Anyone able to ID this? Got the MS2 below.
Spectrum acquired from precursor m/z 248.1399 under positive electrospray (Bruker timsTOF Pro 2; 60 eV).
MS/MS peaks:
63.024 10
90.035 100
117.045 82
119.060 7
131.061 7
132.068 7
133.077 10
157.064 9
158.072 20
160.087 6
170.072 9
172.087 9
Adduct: [M+H]+
Fragments: 158.072 C9H8N3+, 117.045 C7H5N2+, 90.035 C6H4N+
Formula: C13H17N3O2
Smiles: Cc1nc(N2CCOC(C(C)O)C2)ccc1C#N
